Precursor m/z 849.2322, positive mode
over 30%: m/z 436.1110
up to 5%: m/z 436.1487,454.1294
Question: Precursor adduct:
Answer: [2M+Na]+
Question: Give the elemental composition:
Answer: C19H14F3N7O
Question: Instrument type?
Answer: Bruker timsTOF Pro 2
Question: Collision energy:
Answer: 40 eV
Question: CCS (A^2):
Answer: 278.3
